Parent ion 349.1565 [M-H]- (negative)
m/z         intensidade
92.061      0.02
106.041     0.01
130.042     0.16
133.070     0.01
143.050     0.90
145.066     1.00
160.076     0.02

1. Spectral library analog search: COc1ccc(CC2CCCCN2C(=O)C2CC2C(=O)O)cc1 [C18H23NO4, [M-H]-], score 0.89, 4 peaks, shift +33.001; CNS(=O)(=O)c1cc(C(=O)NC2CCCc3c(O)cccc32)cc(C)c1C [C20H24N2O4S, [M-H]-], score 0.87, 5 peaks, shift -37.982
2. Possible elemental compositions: C21H22N2O3 (+2.1 ppm), C21H22F4 (-5.7 ppm), C17H18N8O (+9.8 ppm); 55 CHNOPSFCl formulas within 10 ppm
3. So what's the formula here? C21H22N2O3
4. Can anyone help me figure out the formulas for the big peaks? 145.066 C10H9O-, 143.050 C10H7O-, 130.042 C9H6O-
5. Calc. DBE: 12
6. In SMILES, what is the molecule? CN1C(=O)CCc2cc(C(=O)NC3CCCc4c(O)cccc43)ccc21
7. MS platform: Bruker timsTOF Pro 2
8. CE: 60 eV
9. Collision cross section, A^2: 200.2
